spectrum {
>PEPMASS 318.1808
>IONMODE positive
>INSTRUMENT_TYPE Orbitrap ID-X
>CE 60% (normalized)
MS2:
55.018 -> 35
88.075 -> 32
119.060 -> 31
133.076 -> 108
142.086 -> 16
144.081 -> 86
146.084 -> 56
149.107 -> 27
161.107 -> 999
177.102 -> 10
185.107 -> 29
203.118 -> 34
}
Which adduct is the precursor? [M+H]+. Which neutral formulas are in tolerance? C17H23N3O3 (-1.3 ppm), C17H26ClF2N (+4.2 ppm), C12H26F3N3OS (-4.2 ppm); 14 CHNOPSFCl formulas within 5 ppm. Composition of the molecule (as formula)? C17H23N3O3. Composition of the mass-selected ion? C17H24N3O3+. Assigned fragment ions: 203.118 C12H15N2O+, 161.107 C10H13N2+, 146.084 C9H10N2+, 144.081 C10H10N+, 133.076 C8H9N2+, 119.060 C7H7N2+, 88.075 C4H10NO+, 55.018 C3H3O+. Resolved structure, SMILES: CC1(C)Nc2ccccc2N(CCC(=O)N2CCOCC2)C1=O.
